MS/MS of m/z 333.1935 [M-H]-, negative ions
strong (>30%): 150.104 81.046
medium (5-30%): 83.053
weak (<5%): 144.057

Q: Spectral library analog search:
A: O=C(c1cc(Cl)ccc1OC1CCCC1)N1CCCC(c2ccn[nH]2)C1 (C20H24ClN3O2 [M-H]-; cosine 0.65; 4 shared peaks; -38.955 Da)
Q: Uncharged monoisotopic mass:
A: 334.2005
Q: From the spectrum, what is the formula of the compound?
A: C17H26N4O3
Q: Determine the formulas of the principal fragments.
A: 150.104 C8H12N3-; 144.057 C8H6N3-; 81.046 C4H5N2-
Q: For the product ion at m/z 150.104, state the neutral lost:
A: C9H13NO3
Q: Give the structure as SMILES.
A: CC(OC1CCCC1)C(=O)N1CCCC(c2cc(C(N)=O)[nH]n2)C1
Q: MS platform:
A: Bruker timsTOF Pro 2
Q: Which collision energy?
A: 60 eV
Q: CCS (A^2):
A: 187.4
